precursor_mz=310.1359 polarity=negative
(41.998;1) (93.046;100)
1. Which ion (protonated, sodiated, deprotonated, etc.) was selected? [M-H]-
2. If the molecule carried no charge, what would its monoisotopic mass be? 311.1434
3. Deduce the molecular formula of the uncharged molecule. C18H18FN3O
4. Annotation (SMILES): c1(NC(=O)N2CCC(=Cc3ccccc3F)CC2)ccncc1
5. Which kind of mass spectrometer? Orbitrap ID-X
6. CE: NCE 30%
